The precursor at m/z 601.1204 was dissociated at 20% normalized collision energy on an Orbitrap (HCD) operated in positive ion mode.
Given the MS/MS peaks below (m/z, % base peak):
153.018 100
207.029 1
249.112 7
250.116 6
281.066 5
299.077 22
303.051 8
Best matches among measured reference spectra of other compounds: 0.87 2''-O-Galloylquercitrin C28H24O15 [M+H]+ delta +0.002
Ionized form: [M+H]+
Which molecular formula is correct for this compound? C28H24O15
Formula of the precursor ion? C28H25O15+
Key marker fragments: 153.018 = flavonoid A-ring RDA ion (1,3A+)
Assign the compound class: Flavonoids / Flavonoid glycosides
Identify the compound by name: 3''-Galloylquercitrin
Putative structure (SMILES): c1(O)cc(C(=O)OC2C(O)C(C)OC(Oc3c(-c4ccc(O)c(O)c4)oc4cc(O)cc(O)c4c3=O)C2O)cc(O)c1O
